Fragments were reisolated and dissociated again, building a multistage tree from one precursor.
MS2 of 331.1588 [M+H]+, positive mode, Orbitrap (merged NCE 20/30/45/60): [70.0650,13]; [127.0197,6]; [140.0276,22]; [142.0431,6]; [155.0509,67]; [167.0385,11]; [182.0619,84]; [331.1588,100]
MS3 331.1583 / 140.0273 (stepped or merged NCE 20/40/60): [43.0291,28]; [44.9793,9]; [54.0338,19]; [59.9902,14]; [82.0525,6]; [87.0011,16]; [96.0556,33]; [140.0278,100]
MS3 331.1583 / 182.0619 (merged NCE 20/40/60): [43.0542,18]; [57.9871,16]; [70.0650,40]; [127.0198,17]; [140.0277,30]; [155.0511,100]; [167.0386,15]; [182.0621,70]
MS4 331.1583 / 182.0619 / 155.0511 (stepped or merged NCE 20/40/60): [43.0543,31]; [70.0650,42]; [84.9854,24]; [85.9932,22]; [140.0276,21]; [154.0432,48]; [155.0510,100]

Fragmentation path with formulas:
C17H23N4OS+, minus C10H13O gives C7H10N4S+, minus CHN gives C6H9N3S+
formula: C17H22N4OS
smiles: CC(C)c1nnc2sc(COc3ccc(C(C)(C)C)cc3)nn12
